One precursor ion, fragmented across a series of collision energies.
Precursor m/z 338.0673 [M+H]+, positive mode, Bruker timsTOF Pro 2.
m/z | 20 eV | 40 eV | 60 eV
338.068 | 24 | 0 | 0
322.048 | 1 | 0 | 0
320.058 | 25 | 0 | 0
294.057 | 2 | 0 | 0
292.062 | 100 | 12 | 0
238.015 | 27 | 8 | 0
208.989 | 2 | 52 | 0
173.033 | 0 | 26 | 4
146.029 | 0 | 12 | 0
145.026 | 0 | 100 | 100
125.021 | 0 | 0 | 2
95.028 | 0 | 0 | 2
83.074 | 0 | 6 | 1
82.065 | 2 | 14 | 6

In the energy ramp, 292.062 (C12H13F3NO2S+) starts as the base peak and 145.026 (C7H4F3+) ends as it.
Q: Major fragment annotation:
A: 320.058 C13H13F3NO3S+, 292.062 C12H13F3NO2S+, 238.015 C8H7F3NO2S+, 208.989 C7H4F3O2S+, 145.026 C7H4F3+, 82.065 C5H8N+
Q: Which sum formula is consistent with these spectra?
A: C13H14F3NO4S
Q: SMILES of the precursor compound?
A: O=C(O)C1CCN(S(=O)(=O)c2cccc(C(F)(F)F)c2)CC1
Q: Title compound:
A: 1-[3-(trifluoromethyl)benzenesulfonyl]piperidine-4-carboxylic acid
